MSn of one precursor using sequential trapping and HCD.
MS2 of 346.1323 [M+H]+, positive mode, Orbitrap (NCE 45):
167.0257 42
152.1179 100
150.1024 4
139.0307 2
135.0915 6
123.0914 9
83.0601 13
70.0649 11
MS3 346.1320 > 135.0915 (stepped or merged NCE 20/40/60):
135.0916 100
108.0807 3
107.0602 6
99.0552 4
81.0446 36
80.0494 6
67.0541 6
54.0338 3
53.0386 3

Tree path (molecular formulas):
C18H21ClN3O2+ -(C10H10ClNO2)-> C8H11N2+
Chemical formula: C18H20ClN3O2
Candidate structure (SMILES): O=C(Cc1cc(Cl)cc2c1OCC2)N1CCCC(c2ccn[nH]2)C1
